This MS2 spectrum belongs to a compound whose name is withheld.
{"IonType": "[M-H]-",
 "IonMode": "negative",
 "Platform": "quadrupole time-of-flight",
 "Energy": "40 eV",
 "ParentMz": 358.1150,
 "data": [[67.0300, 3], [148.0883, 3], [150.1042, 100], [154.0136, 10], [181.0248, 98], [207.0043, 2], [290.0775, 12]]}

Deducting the [M-H]- adduct from the precursor gives 358.1150 + 1.0073 = 359.1223 Da.
Formula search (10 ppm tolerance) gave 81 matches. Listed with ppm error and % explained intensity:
C11H18ClN9O3 +0.5 ppm, 100%
C17H18FN5OS +1.9 ppm, 100%
C16H17N5O5 -1.9 ppm, 100%
Candidates C17H18FN5OS and C16H17N5O5 share identical fragment coverage; final call C17H18FN5OS (+1.9 ppm, RDBE 11).
Peak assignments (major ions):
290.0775 C14H13FN3OS-, loss of C3H4N2
181.0248 C8H6FN2S-, loss of C9H11N3O
154.0136 C7H5FNS-, loss of C10H12N4O
150.1042 C8H12N3-, loss of C9H5FN2OS
67.0300 C3H3N2-, loss of C14H14FN3OS
Fragment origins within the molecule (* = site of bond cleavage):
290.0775 *C1CCCCN1C(=O)Nc1nc2cc(F)c(C)cc2s1
181.0248 *Nc1nc2cc(F)c(C)cc2s1
154.0136 *c1nc2cc(F)c(*)cc2s1
150.1042 *N1CCCCC1c1cc[nH]n1
Output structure Cc1cc2sc(NC(=O)N3CCCCC3c3cc[nH]n3)nc2cc1F, formula C17H18FN5OS.
